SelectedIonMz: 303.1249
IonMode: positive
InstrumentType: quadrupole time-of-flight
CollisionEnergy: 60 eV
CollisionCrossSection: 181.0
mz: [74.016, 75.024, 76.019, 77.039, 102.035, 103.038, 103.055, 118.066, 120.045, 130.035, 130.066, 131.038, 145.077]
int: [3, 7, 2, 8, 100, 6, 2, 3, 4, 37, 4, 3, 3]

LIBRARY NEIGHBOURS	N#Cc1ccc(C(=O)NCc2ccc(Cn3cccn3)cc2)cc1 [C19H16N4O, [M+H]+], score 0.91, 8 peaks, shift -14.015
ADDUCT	[M+H]+
CANDIDATE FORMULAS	C10H16ClFN8 (+1.9 ppm), C18H14N4O (+2.9 ppm), C10H18F4N4S (-4.0 ppm), C14H20ClFN2O2 (-7.0 ppm); 41 CHNOPSFCl formulas within 10 ppm
FORMULA	C18H14N4O
DIAGNOSTIC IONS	77.039 = phenyl
GROUPS	amide, nitrile, benzene ring, pyrazole
SMILES	N(C(=O)c1ccc(C#N)cc1)c1cnn(-c2ccccc2)c1C
